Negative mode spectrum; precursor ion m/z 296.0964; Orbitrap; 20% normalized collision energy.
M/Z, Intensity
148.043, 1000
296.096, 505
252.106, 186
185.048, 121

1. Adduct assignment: [M-H]-
2. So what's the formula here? C14H19NO4S
3. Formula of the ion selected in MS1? C14H18NO4S-
4. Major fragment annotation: 252.106 C13H18NO2S-, 148.043 C5H10NO2S-
5. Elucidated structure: C=CCC(C)NS(=O)(=O)c1cc(C(=O)O)cc(C)c1C
